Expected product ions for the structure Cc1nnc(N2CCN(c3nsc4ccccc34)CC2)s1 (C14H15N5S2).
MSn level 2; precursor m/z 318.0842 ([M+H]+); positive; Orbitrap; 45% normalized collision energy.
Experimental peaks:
above 30% of base peak: 142.043; 177.048
5-30%: 99.001; 136.021; 203.064; 318.084
below 5%: 42.034; 74.006; 101.017; 102.024; 150.037; 168.059
